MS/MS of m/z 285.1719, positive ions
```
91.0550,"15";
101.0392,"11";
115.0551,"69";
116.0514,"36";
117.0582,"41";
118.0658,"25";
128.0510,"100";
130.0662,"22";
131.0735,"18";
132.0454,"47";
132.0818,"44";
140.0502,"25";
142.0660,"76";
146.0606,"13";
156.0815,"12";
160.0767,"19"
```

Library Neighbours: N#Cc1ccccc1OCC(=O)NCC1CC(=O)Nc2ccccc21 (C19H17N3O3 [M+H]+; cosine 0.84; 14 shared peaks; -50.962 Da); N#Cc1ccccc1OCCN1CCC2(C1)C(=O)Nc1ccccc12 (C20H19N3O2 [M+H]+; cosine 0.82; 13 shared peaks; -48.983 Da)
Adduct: [M+H]+
Neutral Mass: 284.1637
Formula: C16H20N4O
Fragments: 142.0660 C10H8N+; 140.0502 C10H6N+; 132.0818 C9H10N+; 132.0454 C8H6NO+; 128.0510 C9H6N+; 117.0582 C8H7N+; 116.0514 C8H6N+; 115.0551 C9H7+
Smiles: c12ccccc1N(C(=O)c1cnnn1C)CCCC2(C)C
Name: 5,5-dimethyl-1-(1-methyl-1H-1,2,3-triazole-5-carbonyl)-2,3,4,5-tetrahydro-1H-1-benzazepine
Instrument: Bruker timsTOF Pro 2
Collision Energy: 60 eV
Ccs: 164.9
